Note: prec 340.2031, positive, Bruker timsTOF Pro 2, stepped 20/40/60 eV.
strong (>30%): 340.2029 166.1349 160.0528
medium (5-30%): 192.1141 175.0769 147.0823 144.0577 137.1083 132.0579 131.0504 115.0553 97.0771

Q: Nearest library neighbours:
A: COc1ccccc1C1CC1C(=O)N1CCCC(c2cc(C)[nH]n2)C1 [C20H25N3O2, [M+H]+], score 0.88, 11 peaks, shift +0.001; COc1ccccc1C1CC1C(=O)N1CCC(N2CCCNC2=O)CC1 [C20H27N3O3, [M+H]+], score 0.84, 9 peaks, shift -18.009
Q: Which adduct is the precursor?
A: [M+H]+
Q: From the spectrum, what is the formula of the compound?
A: C20H25N3O2
Q: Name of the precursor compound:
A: 1-[2-(3-methoxyphenyl)cyclopropanecarbonyl]-3-(5-methyl-1H-pyrazol-3-yl)piperidine
Q: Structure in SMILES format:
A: COc1cccc(C2CC2C(=O)N2CCCC(c3cc(C)[nH]n3)C2)c1
